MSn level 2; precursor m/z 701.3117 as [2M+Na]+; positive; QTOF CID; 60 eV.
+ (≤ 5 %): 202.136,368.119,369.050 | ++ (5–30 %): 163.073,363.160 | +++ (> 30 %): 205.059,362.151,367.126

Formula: C16H25N3O3S
Fragments: 362.151 C16H25N3NaO3S+
Smiles: Cc1cc(C(=O)N(C2CCCCC2)C2CCS(=O)(=O)C2)n(C)n1
